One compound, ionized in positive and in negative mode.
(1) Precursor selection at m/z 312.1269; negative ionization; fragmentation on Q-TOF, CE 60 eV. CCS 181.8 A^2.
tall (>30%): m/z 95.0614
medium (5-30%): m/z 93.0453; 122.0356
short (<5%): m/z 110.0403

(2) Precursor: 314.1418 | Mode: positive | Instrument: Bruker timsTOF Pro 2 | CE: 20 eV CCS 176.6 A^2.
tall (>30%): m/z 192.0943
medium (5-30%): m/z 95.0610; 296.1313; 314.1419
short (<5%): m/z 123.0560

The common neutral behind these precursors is 313.1342 from 312.1269 as [M-H]-; 313.1345 from 314.1418 as [M+H]+.
Q: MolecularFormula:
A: C16H16FN5O
Q: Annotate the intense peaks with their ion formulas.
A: from the [M-H]- precursor, 122.0356 C5H4N3O-; 95.0614 C5H7N2-; 93.0453 C5H5N2-
Q: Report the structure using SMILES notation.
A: Cc1cc(CC(=O)Nc2cc(C)n(-c3cccc(F)c3)n2)n[nH]1
